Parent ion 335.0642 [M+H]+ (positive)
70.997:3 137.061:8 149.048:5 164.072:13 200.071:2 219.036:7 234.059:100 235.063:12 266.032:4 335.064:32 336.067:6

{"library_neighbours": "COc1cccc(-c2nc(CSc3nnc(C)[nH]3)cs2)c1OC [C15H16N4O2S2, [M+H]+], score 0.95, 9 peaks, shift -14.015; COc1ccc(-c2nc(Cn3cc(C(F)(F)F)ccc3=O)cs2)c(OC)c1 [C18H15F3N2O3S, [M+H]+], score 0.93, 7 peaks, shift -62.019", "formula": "C14H14N4O2S2", "fragments": "266.032 C12H12NO2S2+; 234.059 C12H12NO2S+; 137.061 C8H9O2+", "smiles": "COc1cccc(-c2nc(CSc3nnc[nH]3)cs2)c1OC", "instrument": "Bruker timsTOF Pro 2", "collision_energy": "20/40/60 eV combined", "ccs": "171.9"}
